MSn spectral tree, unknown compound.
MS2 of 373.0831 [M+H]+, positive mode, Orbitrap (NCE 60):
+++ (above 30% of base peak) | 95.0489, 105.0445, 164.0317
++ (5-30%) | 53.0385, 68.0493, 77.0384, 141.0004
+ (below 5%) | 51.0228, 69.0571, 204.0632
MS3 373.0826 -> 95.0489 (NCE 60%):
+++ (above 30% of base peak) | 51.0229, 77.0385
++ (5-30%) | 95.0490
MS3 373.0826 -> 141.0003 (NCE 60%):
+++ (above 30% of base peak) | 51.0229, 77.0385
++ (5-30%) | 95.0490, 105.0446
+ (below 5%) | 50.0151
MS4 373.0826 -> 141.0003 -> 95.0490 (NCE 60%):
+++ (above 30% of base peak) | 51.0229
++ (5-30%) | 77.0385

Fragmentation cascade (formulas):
C16H16F3N2O3S+ -(C10H11F3N2O)-> C6H5O2S+
Question: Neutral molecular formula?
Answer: C16H15F3N2O3S
Question: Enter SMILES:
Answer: O=S(=O)(c1ccccc1)N1CCC(Oc2cc(C(F)(F)F)ccn2)C1
